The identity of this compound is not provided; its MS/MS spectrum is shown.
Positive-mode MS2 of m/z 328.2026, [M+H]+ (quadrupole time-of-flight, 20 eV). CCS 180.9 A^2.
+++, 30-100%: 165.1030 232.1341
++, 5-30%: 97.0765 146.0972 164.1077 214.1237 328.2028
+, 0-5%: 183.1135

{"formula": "C19H25N3O2", "smiles": "Cc1cc(C)n(C(C)CC(=O)N2CCc3ccccc3C2CO)n1"}
